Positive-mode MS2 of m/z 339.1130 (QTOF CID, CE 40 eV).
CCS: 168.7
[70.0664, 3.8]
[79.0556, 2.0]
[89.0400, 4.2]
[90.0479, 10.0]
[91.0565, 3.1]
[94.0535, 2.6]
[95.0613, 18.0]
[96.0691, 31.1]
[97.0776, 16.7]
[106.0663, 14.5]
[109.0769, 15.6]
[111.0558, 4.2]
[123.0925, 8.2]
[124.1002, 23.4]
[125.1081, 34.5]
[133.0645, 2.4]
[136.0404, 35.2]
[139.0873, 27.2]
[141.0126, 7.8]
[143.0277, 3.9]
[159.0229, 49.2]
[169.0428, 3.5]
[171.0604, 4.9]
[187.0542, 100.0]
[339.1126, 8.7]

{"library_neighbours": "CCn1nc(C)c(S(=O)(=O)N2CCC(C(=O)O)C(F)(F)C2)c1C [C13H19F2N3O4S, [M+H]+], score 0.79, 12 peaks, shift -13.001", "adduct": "[M+H]+", "candidate_formulas": "C14H16ClFN6O (-0.3 ppm), C15H19F4O2P (-0.5 ppm), C14H18N4O4S (+2.5 ppm); 82 CHNOPSFCl formulas within 10 ppm", "formula": "C14H18N4O4S", "fragments": "187.0542 C7H11N2O2S+; 136.0404 C7H6NO2+; 125.1081 C7H13N2+; 124.1002 C7H12N2+; 96.0691 C5H8N2+", "smiles": "CCn1nc(C)c(S(=O)(=O)NCc2cccc([N+](=O)[O-])c2)c1C"}
